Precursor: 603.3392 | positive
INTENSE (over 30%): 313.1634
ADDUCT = [2M+Na]+
FORMULA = C15H22N4O2
PRECURSOR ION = C30H44N8NaO4+
FRAGMENTS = 313.1634 C15H22N4NaO2+
SMILES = CC(=O)N1CCCC(C(=O)Nc2nccnc2C(C)C)C1
INSTRUMENT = Bruker timsTOF Pro 2
COLLISION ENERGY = stepped 20/40/60 eV
CCS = 239.5
